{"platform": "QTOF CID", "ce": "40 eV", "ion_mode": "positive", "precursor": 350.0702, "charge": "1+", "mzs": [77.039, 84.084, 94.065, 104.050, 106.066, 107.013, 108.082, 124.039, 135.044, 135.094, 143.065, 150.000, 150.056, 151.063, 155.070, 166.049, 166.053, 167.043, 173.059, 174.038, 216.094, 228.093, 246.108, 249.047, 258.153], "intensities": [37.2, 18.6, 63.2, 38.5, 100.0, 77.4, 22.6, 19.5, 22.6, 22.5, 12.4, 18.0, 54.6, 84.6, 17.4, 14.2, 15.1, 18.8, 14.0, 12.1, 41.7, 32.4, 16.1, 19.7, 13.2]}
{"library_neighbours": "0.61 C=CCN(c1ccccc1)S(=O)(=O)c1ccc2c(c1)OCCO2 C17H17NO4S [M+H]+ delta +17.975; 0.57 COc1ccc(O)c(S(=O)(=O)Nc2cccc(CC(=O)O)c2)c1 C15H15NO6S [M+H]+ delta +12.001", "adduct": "[M+H]+", "formula": "C16H15NO6S", "fragments": "151.063 C8H9NO2+, 135.044 C8H7O2+, 108.082 C7H10N+, 107.013 C6H3O2+, 106.066 C7H8N+, 104.050 C7H6N+, 94.065 C6H8N+, 77.039 C6H5+", "smiles": "O1CCOc2cccc(S(=O)(=O)Nc3cccc(CC(=O)O)c3)c21"}
